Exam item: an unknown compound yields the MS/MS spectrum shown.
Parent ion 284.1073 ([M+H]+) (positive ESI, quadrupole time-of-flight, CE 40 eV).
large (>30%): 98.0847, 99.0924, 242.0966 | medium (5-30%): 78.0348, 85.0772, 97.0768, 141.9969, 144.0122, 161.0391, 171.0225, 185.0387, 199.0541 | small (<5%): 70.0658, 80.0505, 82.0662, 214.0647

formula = C12H17N3O3S
groups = amide, sulfonamide, pyridine
smiles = CC(=O)N1CCCN(S(=O)(=O)c2cccnc2)CC1
